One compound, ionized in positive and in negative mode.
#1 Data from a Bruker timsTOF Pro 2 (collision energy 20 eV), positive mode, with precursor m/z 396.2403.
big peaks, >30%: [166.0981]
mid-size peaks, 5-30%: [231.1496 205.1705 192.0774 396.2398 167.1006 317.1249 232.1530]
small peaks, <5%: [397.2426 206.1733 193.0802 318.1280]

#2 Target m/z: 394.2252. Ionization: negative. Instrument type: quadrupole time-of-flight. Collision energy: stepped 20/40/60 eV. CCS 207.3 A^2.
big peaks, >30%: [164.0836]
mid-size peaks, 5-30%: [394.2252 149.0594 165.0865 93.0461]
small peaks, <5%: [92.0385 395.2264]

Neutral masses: 395.2330 from 396.2403 as [M+H]+, 395.2325 from 394.2252 as [M-H]-.
1. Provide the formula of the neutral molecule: C22H29N5O2
2. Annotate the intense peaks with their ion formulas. from the [M+H]+ precursor, 231.1496 C14H19N2O+; 205.1705 C13H21N2+; 192.0774 C9H10N3O2+; 166.0981 C8H12N3O+
3. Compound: 4-({[(1-benzylpiperidin-3-yl)methyl]carbamoyl}amino)-N,N-dimethylpyridine-2-carboxamide
4. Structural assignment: c1cnc(C(=O)N(C)C)cc1NC(=O)NCC1CCCN(Cc2ccccc2)C1
